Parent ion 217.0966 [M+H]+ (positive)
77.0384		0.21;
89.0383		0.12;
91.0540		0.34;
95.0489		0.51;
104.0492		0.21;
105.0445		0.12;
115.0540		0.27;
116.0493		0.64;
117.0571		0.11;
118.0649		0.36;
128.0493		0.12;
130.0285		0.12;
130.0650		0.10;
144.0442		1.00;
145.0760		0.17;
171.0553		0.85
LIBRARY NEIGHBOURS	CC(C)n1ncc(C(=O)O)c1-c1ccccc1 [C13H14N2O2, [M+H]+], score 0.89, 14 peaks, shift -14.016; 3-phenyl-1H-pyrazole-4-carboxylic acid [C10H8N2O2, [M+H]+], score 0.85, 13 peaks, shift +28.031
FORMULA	C12H12N2O2
DIAGNOSTIC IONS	77.0384 = phenyl
RDBE	8
NAME	1-ethyl-5-phenyl-1H-pyrazole-4-carboxylic acid
SMILES	CCn1ncc(C(=O)O)c1-c1ccccc1
INSTRUMENT	Orbitrap ID-X
COLLISION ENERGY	60% (normalized)
